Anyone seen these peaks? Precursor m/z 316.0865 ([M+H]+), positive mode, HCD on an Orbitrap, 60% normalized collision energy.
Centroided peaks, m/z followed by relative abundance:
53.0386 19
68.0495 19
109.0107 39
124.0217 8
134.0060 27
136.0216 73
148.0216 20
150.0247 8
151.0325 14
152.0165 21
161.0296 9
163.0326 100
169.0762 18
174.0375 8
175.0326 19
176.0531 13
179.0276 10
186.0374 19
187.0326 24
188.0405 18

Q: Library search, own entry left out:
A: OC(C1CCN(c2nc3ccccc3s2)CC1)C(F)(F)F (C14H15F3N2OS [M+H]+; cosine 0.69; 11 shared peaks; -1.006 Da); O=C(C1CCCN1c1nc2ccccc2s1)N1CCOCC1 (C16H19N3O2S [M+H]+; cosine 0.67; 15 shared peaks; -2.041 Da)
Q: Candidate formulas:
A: C14H13N5O2S (+0.7 ppm), C10H16ClF2N3O4 (-1.6 ppm), C9H8F3N9O (-3.7 ppm); 28 CHNOPSFCl formulas within 5 ppm
Q: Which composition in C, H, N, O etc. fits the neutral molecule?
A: C14H13N5O2S
Q: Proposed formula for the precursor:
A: C14H14N5O2S+
Q: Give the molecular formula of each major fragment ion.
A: 187.0326 C10H7N2S+; 163.0326 C8H7N2S+; 148.0216 C8H6NS+; 136.0216 C7H6NS+; 134.0060 C7H4NS+
Q: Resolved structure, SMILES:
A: c12ccccc1sc(N1CCC(n3cc(C(=O)O)nn3)C1)n2
